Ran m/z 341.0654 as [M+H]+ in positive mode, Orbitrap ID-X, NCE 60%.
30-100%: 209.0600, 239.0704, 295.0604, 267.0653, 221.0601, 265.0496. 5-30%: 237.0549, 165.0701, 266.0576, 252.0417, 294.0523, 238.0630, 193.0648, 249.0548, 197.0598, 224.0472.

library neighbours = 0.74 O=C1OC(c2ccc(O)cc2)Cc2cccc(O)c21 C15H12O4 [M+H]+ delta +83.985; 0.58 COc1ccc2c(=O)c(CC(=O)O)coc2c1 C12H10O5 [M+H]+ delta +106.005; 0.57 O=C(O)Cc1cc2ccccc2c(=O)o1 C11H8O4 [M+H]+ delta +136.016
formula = C18H12O7
fragments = 295.0604 C17H11O5+, 267.0653 C16H11O4+, 239.0704 C15H11O3+
class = 1-benzopyrans
groups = phenol; alcohol; methoxy; benzene ring
smiles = COc1c2c(cc3oc4cccc(O)c4c(=O)c13)OC1OC=CC21O
name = Austocystin I
